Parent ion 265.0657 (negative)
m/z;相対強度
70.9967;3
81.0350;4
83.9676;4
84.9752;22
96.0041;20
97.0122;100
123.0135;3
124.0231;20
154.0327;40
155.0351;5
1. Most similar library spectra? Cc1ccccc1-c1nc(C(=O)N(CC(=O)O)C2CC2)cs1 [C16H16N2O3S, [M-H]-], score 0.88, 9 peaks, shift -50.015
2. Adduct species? [M-H]-
3. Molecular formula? C12H14N2O3S
4. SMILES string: O=C(O)CN(C(=O)c1csc(C2CC2)n1)C1CC1
5. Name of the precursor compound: 2-[N-cyclopropyl-1-(2-cyclopropyl-1,3-thiazol-4-yl)formamido]acetic acid
6. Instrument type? Bruker timsTOF Pro 2
7. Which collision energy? 40 eV
8. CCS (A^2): 167.0
